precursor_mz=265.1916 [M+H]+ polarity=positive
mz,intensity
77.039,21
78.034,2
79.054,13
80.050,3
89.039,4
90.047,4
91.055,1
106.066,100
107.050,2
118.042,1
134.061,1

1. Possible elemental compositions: C15H24N2O2 (+2.1 ppm), C12H25FN2O3 (-2.3 ppm), C13H29O3P (-4.2 ppm), C10H25ClN6 (+5.3 ppm); 7 CHNOPSFCl formulas within 10 ppm
2. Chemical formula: C15H24N2O2
3. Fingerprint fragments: 77.039 = phenyl
4. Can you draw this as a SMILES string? CC(C)N(Cc1ccc(C(N)=O)cc1)CC(C)(C)O
5. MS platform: Bruker timsTOF Pro 2
6. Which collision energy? 60 eV
7. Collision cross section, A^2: 165.1
